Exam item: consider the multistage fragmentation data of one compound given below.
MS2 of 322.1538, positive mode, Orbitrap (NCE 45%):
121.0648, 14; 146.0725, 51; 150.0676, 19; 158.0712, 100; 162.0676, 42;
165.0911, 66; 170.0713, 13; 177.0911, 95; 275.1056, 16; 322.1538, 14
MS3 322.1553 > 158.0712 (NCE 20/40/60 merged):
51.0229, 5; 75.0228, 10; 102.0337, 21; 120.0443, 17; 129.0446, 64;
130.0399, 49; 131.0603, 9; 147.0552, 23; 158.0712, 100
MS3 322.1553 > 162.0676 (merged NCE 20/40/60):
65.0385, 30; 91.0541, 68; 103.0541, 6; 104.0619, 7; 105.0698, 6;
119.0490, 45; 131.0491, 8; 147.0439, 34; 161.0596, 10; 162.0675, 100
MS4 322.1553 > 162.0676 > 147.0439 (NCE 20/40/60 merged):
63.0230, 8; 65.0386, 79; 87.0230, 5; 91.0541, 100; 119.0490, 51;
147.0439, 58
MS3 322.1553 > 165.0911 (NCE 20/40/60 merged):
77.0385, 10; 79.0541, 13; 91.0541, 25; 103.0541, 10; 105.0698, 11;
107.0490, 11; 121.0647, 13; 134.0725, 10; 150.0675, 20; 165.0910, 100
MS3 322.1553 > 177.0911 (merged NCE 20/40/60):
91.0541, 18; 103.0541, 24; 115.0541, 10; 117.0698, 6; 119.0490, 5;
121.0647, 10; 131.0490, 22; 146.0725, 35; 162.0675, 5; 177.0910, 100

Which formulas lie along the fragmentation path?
C19H20N3O2+ -(C10H12O2)-> C9H8N3+
C19H20N3O2+ -(C9H10N3)-> C10H10O2+ -(CH3)-> C9H7O2+
C19H20N3O2+ -(C9H7N3)-> C10H13O2+
C19H20N3O2+ -(C8H7N3)-> C11H13O2+
adduct	[M+H]+
formula	C19H19N3O2
smiles	COc1cc2c(cc1OC)CN(c1cnc3ccccc3n1)CC2
